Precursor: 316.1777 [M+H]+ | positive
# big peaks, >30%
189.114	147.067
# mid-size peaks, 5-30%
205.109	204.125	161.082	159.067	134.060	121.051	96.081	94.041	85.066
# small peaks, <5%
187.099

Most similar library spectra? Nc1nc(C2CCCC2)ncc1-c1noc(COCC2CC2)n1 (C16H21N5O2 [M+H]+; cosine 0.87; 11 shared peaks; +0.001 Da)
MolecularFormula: C16H21N5O2
Contained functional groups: methoxy; pyrimidine
Suggested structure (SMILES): COC(c1nc(-c2cnc(C3CCCC3)nc2N)no1)C1CC1
Which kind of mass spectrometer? Bruker timsTOF Pro 2
Which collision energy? 60 eV
Collision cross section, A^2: 183.3
